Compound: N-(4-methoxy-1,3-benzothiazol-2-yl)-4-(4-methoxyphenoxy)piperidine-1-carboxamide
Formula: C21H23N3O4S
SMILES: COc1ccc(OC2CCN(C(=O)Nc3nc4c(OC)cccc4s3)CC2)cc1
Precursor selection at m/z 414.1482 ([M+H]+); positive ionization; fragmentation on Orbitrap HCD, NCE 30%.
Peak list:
Mz:84.081 | abundance:29 | ion:C5H10N+
Mz:110.060 | abundance:10 | ion:C6H8NO+
Mz:206.081 | abundance:4 | ion:C11H12NO3+
Mz:207.023 | abundance:100 | ion:C9H7N2O2S+
Mz:208.133 | abundance:37 | ion:C12H18NO2+
Mz:234.113 | abundance:18 | ion:C13H16NO3+
